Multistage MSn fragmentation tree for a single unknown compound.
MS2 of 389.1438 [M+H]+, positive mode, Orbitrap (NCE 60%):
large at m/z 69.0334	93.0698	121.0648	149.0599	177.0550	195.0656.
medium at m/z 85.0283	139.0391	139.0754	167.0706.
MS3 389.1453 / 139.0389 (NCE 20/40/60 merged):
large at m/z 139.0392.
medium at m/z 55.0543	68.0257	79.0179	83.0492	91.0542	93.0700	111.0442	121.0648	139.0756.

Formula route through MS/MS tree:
C17H25O10+, minus C10H18O7 gives C7H7O3+
{"formula": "C17H24O10", "class": "Lipids and lipid-like molecules > Prenol lipids > Terpene glycosides", "smiles": "COC(=O)C1=COC(OC2OC(CO)C(O)C(O)C2O)C2C(C)CC(=O)C12", "name": "Verbenalin"}
